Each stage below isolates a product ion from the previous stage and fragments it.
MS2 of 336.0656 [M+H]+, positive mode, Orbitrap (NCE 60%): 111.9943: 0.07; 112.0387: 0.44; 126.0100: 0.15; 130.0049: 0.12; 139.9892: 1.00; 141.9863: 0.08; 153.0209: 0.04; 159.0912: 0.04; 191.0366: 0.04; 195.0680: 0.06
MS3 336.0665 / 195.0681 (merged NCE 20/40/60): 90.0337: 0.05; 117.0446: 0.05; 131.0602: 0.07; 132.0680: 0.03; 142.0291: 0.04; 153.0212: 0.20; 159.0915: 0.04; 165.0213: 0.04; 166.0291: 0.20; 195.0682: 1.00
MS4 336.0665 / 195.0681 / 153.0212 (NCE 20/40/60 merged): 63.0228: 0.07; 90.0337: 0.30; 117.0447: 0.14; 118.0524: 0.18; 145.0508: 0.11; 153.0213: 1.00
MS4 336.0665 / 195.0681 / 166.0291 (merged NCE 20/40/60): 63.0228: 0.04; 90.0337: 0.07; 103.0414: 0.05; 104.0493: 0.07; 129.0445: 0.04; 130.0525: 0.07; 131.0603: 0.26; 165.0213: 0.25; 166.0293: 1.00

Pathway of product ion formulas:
C16H16Cl2N3O+, minus C6H4ClNO gives C10H12ClN2+, minus C3H6 gives C7H6ClN2+
C16H16Cl2N3O+, minus C6H4ClNO gives C10H12ClN2+, minus C2H5 gives C8H7ClN2+
Give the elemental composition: C16H15Cl2N3O. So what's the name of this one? 2-chloro-N-[3-chloro-2-(1-pyrrolidinyl)phenyl]nicotinamide. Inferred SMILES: O=C(Nc1cccc(Cl)c1N1CCCC1)c1cccnc1Cl.
